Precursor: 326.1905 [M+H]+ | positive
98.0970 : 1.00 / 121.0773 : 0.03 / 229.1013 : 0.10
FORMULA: C16H27N3O2S
FRAGMENTS: 229.1013 C10H17N2O2S+, 98.0970 C6H12N+
SMILES: N1CCCC(N(CCS(=O)(=O)CC)Cc2ccccn2)CC1
NAME: N-[2-(ethanesulfonyl)ethyl]-N-[(pyridin-2-yl)methyl]azepan-4-amine
INSTRUMENT: Bruker timsTOF Pro 2
COLLISION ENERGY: 40 eV
CCS: 170.2
